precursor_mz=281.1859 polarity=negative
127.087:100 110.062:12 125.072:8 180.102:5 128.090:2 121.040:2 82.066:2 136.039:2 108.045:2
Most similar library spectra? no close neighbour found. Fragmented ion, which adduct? [M-H]-. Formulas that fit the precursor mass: C9H27N6O2P (-0.5 ppm), C13H28F2N2S (-3.4 ppm), C15H26N2O3 (-4.1 ppm), C11H22N8O (+5.4 ppm), C12H27FN2O4 (-8.2 ppm); 11 CHNOPSFCl formulas within 10 ppm. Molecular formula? C15H26N2O3. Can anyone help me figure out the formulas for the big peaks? 127.087 C6H11N2O-, 125.072 C6H9N2O-, 110.062 C6H8NO-. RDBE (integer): 4. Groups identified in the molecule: amide, alcohol, piperidine. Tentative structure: CCCC(=O)N1CCCCC1C(=O)NC1CC(C)(O)C1. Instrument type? Bruker timsTOF Pro 2. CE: 60 eV. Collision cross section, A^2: 170.3.
